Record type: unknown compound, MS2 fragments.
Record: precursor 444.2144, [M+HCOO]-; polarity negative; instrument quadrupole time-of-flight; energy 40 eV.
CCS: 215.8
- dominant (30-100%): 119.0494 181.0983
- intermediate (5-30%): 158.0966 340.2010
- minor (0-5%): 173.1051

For [M+HCOO]- the neutral molecule weighs 444.2144 - 44.9982 = 399.2162.
Formula: C22H29N3O4, +1.0 ppm, RDBE 10 (one of 65 candidates at 10 ppm).
What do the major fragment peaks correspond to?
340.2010 C20H26N3O2-, loss of C3H4O4
181.0983 C9H13N2O2-, loss of C14H17NO4
158.0966 C11H12N-, loss of C12H18N2O6
119.0494 C8H7O-, loss of C15H23N3O5
The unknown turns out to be N-(1-{4-[(cyclopropylcarbamoyl)methoxy]phenyl}ethyl)-2-hydroxy-4-azatricyclo[4.2.1.0,3,7]nonane-4-carboxamide; its formula is C22H29N3O4 and its SMILES is CC(NC(=O)N1CC2CC3CC2C1C3O)c1ccc(OCC(=O)NC2CC2)cc1.
